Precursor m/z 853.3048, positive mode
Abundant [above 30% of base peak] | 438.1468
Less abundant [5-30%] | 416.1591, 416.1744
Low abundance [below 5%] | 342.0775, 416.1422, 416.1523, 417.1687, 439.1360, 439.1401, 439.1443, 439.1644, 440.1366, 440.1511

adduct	[2M+Na]+
formula	C21H25N3O4S
precursor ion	C42H50N6NaO8S2+
instrument	Bruker timsTOF Pro 2
collision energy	40 eV
ccs	278.6
